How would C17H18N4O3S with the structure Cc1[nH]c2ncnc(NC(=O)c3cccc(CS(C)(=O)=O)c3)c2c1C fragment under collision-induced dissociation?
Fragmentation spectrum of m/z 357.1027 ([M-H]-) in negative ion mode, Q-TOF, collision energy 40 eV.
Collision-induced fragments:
[132.0566, 11] "C7H6N3-" / [133.0643, 8] / [144.0569, 21] "C8H6N3-" / [159.0677, 74] "C8H7N4-" / [187.0626, 40] "C9H7N4O-" / [250.1222, 20] / [277.1093, 14] "C16H13N4O-" / [278.1182, 100] "C16H14N4O-"
Collision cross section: 188.0
